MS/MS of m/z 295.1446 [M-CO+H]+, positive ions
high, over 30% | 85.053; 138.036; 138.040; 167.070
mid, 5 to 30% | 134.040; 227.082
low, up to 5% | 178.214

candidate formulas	C16H19FN2O4 (-2.0 ppm), C12H15FN8O2 (+6.3 ppm), C14H24FO5P (-7.1 ppm); 48 CHNOPSFCl formulas within 10 ppm
formula	C16H19FN2O4
smiles	COC1CC(CO)N(C(=O)c2cc3c(cc2F)NC(=O)CC3)C1
instrument	Bruker timsTOF Pro 2
collision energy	60 eV
ccs	169.1
